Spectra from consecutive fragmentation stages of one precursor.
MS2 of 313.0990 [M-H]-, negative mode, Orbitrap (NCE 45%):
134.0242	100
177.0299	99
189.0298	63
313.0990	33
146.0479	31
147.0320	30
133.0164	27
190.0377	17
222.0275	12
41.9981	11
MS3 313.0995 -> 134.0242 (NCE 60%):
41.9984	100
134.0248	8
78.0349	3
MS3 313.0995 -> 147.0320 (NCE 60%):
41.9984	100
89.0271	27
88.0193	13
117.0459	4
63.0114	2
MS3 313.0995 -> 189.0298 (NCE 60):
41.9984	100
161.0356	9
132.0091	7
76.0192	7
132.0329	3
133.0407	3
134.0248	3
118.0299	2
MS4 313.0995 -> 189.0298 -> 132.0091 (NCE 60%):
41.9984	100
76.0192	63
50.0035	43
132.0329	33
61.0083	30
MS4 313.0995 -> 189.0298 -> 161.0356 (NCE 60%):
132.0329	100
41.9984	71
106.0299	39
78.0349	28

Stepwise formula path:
C17H14FN2O3- -(C10H10FNO)-> C7H4NO2-
C17H14FN2O3- -(C8H9F)-> C9H5N2O3- -(C2H3NO)-> C7H2NO2-
C17H14FN2O3- -(C8H9F)-> C9H5N2O3- -(CO)-> C8H5N2O2-
formula: C17H15FN2O3
smiles: CC(CNC(=O)c1cccc2[nH]c(=O)oc12)c1cccc(F)c1
